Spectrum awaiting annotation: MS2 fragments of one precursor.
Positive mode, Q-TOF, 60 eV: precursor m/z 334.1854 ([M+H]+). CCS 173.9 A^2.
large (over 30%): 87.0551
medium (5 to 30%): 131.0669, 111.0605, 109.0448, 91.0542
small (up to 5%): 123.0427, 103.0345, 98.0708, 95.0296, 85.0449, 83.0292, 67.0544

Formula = C14H22F3N5O
Smiles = CCc1nncn1CCNC(=O)NC1CCCC(C(F)(F)F)C1
